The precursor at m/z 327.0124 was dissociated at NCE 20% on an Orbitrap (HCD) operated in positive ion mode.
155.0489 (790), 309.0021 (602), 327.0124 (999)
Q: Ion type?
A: [M+H]+
Q: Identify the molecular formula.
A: C16H11BrN2O
Q: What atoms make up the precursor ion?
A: C16H12BrN2O+
Q: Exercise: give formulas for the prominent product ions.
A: 309.0021 C16H10BrN2+; 155.0489 C11H7O+
Q: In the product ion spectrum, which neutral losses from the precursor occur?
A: H2O (water) to 309.0021
Q: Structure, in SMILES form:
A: O=C(Nc1ccc(Br)cn1)c1ccc2ccccc2c1
